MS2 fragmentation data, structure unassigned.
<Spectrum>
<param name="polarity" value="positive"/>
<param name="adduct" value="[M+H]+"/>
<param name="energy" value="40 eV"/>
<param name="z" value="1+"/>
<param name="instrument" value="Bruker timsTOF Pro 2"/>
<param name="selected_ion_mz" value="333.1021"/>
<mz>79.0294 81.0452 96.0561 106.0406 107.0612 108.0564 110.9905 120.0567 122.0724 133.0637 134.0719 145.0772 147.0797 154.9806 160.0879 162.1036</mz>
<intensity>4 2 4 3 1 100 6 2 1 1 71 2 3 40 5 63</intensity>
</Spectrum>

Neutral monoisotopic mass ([M+H]+): 333.1021 - 1.0073 = 332.0948 Da
Of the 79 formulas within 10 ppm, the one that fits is C15H16N4O3S (+1.5 ppm, RDBE 10).
Assign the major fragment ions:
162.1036 C9H12N3+, loss of C6H5NO3S
160.0879 C9H10N3+, loss of C6H7NO3S
154.9806 C6H3O3S+, loss of C9H14N4
134.0719 C7H8N3+, loss of C8H9NO3S
110.9905 C5H3OS+, loss of C10H14N4O2
108.0564 C5H6N3+, loss of C10H11NO3S
106.0406 C5H4N3+, loss of C10H13NO3S
96.0561 C4H6N3+, loss of C11H11NO3S
79.0294 C4H3N2+, loss of C11H14N2O3S
Cleaved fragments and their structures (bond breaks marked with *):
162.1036 *C1CCN(c2ncccn2)CC1
160.0879 *C1CCN(c2ncccn2)CC1
154.9806 *C(=O)c1ccc(C(=O)O)s1
96.0561 *N(*)c1ncccn1
With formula C15H16N4O3S, the structure that explains the spectrum is O=C(O)c1ccc(C(=O)NC2CCN(c3ncccn3)CC2)s1.
